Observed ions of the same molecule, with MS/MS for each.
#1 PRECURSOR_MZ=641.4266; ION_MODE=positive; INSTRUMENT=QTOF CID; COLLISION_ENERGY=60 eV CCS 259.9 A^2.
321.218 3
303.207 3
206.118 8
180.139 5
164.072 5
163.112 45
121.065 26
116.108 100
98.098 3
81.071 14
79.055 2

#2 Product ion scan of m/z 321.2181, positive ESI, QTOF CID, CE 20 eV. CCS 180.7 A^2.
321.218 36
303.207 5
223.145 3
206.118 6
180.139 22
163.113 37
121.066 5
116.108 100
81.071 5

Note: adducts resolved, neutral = 320.2097 from 641.4266 as [2M+H]+; 320.2108 from 321.2181 as [M+H]+.
Formula	C18H28N2O3
Fragments	from the [M+H]+ precursor, 303.207 C18H27N2O2+; 206.118 C12H16NO2+; 180.139 C11H18NO+; 163.113 C11H15O+; 116.108 C6H14NO+
Smiles	CC(C)Oc1ccc(CCNC(=O)NC2CCC(CO)C2)cc1
